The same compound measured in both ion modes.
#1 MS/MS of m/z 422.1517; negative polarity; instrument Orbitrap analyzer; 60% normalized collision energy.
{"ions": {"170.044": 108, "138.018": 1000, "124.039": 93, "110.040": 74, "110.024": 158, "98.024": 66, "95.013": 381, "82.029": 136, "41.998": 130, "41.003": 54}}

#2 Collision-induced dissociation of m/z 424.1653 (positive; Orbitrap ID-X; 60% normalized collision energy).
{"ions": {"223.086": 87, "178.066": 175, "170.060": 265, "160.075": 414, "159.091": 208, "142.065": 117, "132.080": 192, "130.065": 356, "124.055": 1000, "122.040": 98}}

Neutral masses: 423.1590 from 422.1517 as [M-H]-; 423.1580 from 424.1653 as [M+H]+.
FORMULA: C23H22FN3O4
FRAGMENTS: from the [M-H]- precursor, 170.044 C7H8NO4-; 110.024 C5H4NO2-; 95.013 C5H3O2-; 82.029 C4H4NO-; 41.998 CNO-
NAME: EiM08-09419
SMILES: COC(=O)C(Cc1c[nH]c2ccccc12)NC(=O)C1CC(=O)N(c2ccccc2F)C1
